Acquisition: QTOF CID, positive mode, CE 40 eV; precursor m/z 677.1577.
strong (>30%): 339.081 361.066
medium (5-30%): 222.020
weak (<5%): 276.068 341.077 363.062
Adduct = [2M+H]+
Neutral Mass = 338.0759
Formula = C15H18N2O3S2
